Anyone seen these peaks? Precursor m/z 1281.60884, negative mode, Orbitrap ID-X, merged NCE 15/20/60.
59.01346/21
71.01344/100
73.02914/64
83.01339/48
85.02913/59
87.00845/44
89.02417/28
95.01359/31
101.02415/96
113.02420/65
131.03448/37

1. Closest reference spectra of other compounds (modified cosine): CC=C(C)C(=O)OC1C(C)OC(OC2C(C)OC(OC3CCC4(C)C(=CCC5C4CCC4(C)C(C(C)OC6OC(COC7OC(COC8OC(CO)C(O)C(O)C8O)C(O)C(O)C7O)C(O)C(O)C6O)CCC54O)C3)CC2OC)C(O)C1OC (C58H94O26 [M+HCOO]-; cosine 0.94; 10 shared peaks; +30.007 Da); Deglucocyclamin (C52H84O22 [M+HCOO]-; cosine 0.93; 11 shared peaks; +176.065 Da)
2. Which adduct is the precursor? [M+HCOO]-
3. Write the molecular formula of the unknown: C59H96O27
4. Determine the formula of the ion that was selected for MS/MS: C60H97O29-
5. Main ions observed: 131.03448 C5H7O4-; 113.02420 C5H5O3-; 101.02415 C4H5O3-; 87.00845 C3H3O3-; 85.02913 C4H5O2-; 83.01339 C4H3O2-; 73.02914 C3H5O2-; 71.01344 C3H3O2-
6. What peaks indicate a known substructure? 113.02420 = hexuronic-acid or hexose ring fragment, 59.01346 = acetate or sugar cross-ring ion
7. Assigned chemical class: Terpene glycosides
8. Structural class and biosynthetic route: Terpenoids; Triterpenoids
9. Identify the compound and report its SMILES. CC1OC(OC2C(OC3C(O)C(C(=O)O)OC(OC4CCC5(C)C(CCC6(C)C5CCC57OCC8(CCC(C)(C)CC85)C(O)CC67C)C4(C)C)C3OC3OC(CO)C(OC4OCC(O)C(O)C4O)C(O)C3O)OC(CO)C(O)C2O)C(O)C(O)C1O
10. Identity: Primulic acid 2
11. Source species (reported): Primula veris
